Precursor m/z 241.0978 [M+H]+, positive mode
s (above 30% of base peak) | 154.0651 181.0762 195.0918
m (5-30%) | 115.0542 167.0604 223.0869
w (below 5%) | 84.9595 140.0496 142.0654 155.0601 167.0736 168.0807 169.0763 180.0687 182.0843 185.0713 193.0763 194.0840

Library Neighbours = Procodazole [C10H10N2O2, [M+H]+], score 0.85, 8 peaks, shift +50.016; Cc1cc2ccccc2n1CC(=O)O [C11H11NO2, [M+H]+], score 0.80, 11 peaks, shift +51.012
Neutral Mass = 240.0899
Formula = C14H12N2O2
Class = Harmala alkaloids
Np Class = Alkaloids > Tryptophan alkaloids > Carboline alkaloids
Groups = carboxylic acid, benzene ring, pyridine, indole
Name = 3-(9H-pyrido(3,4-b)indol-1-yl)propanoic acid
Smiles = O=C(O)CCc1nccc2c1[nH]c1ccccc12
Reported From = Picrasma quassioides, Eurycoma longifolia and 4 more
Instrument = Orbitrap ID-X
Collision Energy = NCE 60
